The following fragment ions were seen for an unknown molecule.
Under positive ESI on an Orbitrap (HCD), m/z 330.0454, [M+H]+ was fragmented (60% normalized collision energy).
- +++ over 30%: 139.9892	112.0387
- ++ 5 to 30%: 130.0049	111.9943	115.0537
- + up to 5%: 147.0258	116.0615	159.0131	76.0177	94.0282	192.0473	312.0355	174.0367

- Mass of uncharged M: 329.0390
- Label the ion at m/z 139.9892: C6H3ClNO+
- Assign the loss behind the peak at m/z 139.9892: C10H10N2S
- Best-fit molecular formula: C16H12ClN3OS
- Rings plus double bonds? 12
- Give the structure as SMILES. Cc1sc(NC(=O)c2cccnc2Cl)nc1-c1ccccc1
